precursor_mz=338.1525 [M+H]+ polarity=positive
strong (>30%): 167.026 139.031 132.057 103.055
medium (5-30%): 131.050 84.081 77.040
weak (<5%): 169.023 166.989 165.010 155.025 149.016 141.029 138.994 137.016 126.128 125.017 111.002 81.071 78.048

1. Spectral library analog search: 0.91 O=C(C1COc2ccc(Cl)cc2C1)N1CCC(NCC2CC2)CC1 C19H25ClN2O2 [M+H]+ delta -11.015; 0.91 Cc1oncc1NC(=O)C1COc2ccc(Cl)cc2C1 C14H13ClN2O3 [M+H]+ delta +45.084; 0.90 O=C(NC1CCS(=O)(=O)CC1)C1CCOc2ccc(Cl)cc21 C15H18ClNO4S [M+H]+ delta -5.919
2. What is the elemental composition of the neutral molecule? C18H24ClNO3
3. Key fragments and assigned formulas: 167.026 C9H8ClO+; 165.010 C9H6ClO+; 139.031 C8H8Cl+; 131.050 C9H7O+; 125.017 C7H6Cl+; 103.055 C8H7+; 84.081 C5H10N+; 77.040 C6H5+
4. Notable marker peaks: 125.017 = chlorobenzyl, 84.081 = tetrahydropyridinium (piperidine type), 77.040 = phenyl
5. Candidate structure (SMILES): CCCC1(O)CCN(C(=O)C2CCOc3ccc(Cl)cc32)CC1
6. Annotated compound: 1-(6-chloro-3,4-dihydro-2H-1-benzopyran-4-carbonyl)-4-propylpiperidin-4-ol
7. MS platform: Bruker timsTOF Pro 2
8. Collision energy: 60 eV
9. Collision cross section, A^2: 181.0
